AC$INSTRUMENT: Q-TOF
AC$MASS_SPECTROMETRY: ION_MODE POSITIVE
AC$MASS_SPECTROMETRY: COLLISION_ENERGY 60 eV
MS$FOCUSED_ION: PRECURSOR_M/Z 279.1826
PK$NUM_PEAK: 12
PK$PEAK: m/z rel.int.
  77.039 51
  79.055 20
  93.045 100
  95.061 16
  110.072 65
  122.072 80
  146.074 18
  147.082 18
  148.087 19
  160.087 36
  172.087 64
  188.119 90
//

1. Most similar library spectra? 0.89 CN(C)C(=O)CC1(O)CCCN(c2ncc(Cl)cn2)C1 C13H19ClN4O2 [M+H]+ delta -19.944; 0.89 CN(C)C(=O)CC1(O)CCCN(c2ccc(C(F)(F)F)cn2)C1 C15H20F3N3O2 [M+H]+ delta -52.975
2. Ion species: [M+H]+
3. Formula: C14H22N4O2
4. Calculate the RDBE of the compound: 6
5. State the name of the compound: 2-[3-hydroxy-1-(5-methylpyrimidin-2-yl)piperidin-3-yl]-N,N-dimethylacetamide
6. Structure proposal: Cc1cnc(N2CCCC(O)(CC(=O)N(C)C)C2)nc1
